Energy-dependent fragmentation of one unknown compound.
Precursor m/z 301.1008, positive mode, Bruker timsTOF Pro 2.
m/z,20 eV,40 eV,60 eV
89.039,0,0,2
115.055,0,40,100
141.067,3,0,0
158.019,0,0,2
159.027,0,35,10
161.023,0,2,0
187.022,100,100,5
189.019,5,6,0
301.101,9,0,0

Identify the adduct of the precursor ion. [M+H]+
What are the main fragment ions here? 187.022 C11H7OS+; 159.027 C10H7S+
What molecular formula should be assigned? C16H16N2O2S
Compound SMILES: C1(C(N)=O)CCN(C(=O)c2sccc2-c2ccccc2)C1
